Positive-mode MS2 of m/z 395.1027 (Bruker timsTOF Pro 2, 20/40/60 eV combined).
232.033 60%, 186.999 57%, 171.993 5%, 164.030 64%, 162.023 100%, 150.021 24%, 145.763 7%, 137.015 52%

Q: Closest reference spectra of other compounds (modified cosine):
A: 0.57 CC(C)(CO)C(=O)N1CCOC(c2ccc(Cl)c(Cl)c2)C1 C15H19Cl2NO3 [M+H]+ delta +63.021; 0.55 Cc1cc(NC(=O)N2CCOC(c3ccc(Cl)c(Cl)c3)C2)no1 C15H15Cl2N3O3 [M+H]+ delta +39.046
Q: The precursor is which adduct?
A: [M+H]+
Q: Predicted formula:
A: C18H20Cl2N4O2
Q: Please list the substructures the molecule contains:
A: urea, benzene ring, morpholine, pyrazole, aryl chloride
Q: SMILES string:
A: c1nn(CC2CC2)cc1NC(=O)N1CCOC(c2ccc(Cl)c(Cl)c2)C1
